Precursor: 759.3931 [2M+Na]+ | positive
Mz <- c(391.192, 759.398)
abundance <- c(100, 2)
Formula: C18H26F2N4O2
Instrument: Bruker timsTOF Pro 2
Collision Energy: 20 eV
Ccs: 265.3
